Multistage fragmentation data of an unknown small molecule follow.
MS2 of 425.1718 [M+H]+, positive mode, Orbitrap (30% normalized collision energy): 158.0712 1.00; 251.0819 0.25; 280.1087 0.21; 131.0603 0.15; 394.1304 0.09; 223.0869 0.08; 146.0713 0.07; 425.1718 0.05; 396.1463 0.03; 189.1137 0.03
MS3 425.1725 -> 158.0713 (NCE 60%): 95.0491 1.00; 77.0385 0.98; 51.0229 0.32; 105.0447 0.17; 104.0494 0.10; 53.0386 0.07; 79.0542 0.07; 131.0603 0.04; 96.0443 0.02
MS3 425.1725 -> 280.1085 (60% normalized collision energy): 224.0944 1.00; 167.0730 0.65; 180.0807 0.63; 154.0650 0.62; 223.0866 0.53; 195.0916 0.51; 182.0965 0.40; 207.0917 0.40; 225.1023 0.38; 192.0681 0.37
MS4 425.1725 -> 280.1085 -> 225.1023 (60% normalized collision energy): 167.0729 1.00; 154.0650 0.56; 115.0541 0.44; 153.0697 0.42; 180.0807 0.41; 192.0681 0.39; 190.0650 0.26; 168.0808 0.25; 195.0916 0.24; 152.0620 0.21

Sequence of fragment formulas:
C24H21N6O2+ -(C15H13N3O2)-> C9H8N3+
C24H21N6O2+ -(C8H7N3)-> C16H14N3O2+ -(C2HNO)-> C14H13N2O+
{"formula": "C24H20N6O2", "smiles": "Cc1ccc(-c2cc(C(=O)NCc3nncn3-c3ccccc3)c3c(C)noc3n2)cc1"}
